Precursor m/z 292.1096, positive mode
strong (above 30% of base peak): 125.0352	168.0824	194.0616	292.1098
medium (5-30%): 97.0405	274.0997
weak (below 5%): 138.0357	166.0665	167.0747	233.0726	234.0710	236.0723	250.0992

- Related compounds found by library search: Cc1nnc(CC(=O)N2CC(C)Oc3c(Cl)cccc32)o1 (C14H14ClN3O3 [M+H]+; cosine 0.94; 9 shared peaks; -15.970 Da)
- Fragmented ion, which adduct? [M+H]+
- Molecular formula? C14H14FN3O3
- Give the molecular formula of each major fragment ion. 274.0997 C14H13FN3O2+; 194.0616 C10H9FNO2+; 168.0824 C9H11FNO+
- Calc. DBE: 9
- Substructure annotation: amide, benzene ring, aryl fluoride
- SMILES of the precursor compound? Cc1nnc(CC(=O)N2CC(C)Oc3c(F)cccc32)o1
- Common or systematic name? 1-(8-fluoro-2-methyl-3,4-dihydro-2H-1,4-benzoxazin-4-yl)-2-(5-methyl-1,3,4-oxadiazol-2-yl)ethan-1-one
- Instrument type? Bruker timsTOF Pro 2
- Energy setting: 20 eV
- CCS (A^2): 166.9
